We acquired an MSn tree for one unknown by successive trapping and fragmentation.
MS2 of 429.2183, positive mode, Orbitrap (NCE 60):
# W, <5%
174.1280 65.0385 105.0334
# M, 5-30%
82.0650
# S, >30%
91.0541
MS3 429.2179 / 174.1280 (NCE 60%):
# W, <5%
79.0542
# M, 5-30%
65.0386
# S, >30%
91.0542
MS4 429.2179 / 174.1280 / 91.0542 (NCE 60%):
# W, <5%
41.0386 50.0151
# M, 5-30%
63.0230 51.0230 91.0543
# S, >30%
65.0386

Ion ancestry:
C27H29N2O3+, minus C15H13NO3 gives C12H16N+, minus C5H9N gives C7H7+
Adduct: [M+H]+
Formula: C27H28N2O3
Class: Benzophenones
Name: AdipoRon
Smiles: C1CN(Cc2ccccc2)CCC1NC(=O)COc1ccc(C(=O)c2ccccc2)cc1
